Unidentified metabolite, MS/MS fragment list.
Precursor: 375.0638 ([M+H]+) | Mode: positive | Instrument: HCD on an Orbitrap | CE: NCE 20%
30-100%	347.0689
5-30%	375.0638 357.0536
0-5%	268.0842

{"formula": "C17H14N2O6S", "smiles": "CS(=O)(=O)Nc1cc2occ(NC=O)c(=O)c2cc1Oc1ccccc1", "name": "Iguratimod"}
